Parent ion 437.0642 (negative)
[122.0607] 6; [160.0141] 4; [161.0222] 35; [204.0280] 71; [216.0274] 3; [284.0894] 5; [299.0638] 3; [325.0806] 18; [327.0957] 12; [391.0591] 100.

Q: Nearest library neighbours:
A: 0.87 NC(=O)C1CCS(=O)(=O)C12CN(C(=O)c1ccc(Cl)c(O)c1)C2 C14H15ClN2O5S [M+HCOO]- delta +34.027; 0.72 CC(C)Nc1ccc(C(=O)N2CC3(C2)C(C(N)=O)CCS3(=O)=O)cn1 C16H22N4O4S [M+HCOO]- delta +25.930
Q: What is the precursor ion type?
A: [M+HCOO]-
Q: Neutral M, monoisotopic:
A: 392.0654
Q: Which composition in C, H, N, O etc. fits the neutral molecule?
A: C15H15F3N2O5S
Q: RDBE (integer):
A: 8
Q: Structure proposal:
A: NC(=O)C1CCS(=O)(=O)C12CN(C(=O)c1cc(O)cc(C(F)(F)F)c1)C2
Q: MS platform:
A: Bruker timsTOF Pro 2
Q: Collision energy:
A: 20/40/60 eV combined
Q: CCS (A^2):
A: 199.4
